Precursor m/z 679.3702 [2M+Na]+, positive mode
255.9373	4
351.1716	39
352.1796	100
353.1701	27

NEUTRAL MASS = 328.1899
FORMULA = C18H24N4O2
INSTRUMENT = Bruker timsTOF Pro 2
COLLISION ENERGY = 20/40/60 eV combined
CCS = 271.9
